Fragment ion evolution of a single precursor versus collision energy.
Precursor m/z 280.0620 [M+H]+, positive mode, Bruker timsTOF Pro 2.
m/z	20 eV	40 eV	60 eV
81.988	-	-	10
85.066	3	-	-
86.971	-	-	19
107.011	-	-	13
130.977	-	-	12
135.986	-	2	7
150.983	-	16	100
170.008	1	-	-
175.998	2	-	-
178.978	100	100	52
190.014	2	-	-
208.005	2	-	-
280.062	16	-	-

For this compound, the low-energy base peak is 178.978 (C6H2F3OS+) and the high-energy base peak is 150.983 (C5H2F3S+).
FRAGMENTS	178.978 C6H2F3OS+, 150.983 C5H2F3S+
FORMULA	C11H12F3NO2S
SMILES	O=C(c1cscc1C(F)(F)F)N1CC(CCO)C1
